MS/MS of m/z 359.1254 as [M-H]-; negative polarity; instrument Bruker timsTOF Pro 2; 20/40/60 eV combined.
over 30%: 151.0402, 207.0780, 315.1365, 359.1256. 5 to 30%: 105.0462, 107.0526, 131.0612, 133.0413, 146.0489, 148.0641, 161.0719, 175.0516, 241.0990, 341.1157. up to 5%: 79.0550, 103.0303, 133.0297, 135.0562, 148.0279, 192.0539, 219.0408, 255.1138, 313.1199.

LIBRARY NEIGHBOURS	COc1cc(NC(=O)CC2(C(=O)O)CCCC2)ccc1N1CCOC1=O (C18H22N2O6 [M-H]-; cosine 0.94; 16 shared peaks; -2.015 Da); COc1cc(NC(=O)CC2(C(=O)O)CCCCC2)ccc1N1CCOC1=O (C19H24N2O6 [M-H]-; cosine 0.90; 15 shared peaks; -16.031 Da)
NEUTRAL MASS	360.1321
CANDIDATE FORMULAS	C13H23F3N2O4S (-1.1 ppm), C18H20N2O6 (+1.5 ppm), C11H23ClF2N6OS (+4.5 ppm), C18H29ClOS2 (-6.0 ppm), C14H30ClO4PS (+9.9 ppm); 97 CHNOPSFCl formulas within 10 ppm
FORMULA	C18H20N2O6
FRAGMENTS	341.1157 C18H17N2O5-; 315.1365 C17H19N2O4-; 241.0990 C14H13N2O2-; 207.0780 C10H11N2O3-; 175.0516 C9H7N2O2-; 151.0402 C8H7O3-; 133.0413 C7H5N2O-; 107.0526 C7H7O-
SMILES	COc1cc(NC(=O)C2CC=CCC2C(=O)O)ccc1N1CCOC1=O
